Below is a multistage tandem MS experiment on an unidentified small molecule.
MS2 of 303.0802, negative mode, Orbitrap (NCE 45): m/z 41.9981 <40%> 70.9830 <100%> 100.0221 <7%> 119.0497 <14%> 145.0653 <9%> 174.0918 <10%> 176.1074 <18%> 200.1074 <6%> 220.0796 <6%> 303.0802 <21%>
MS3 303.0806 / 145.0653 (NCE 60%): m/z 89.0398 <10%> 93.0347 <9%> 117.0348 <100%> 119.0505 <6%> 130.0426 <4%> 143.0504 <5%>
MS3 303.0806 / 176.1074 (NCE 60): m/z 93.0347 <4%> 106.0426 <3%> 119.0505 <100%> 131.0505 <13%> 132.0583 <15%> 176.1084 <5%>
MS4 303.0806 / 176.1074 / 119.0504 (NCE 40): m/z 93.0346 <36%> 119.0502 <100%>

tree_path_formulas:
C15H15N2O3S-, minus C5H6N2O2S gives C10H9O-
C15H15N2O3S-, minus C4HNO2S gives C11H14NO-, minus C3H7N gives C8H7O-
1. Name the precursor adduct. [M-H]-
2. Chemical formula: C15H16N2O3S
3. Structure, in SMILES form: O=C(c1csc(=O)[nH]1)N1CCC(c2ccc(O)cc2)CC1
